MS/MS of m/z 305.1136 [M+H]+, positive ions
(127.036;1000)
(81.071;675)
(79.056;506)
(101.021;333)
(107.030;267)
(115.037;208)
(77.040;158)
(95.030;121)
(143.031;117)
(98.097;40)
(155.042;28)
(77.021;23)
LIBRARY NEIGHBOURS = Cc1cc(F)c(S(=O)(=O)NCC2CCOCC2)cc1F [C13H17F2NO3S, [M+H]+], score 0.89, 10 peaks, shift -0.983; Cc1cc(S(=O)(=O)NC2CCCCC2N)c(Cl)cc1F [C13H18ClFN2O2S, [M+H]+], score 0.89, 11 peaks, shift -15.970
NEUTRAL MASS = 304.1057
FORMULA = C13H18F2N2O2S
PRECURSOR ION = C13H19F2N2O2S+
GROUPS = primary amine, sulfonamide, benzene ring, aryl fluoride
SMILES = Cc1cc(F)c(S(=O)(=O)NC2CCC(N)CC2)cc1F
INSTRUMENT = Bruker timsTOF Pro 2
COLLISION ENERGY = 60 eV
CCS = 169.2
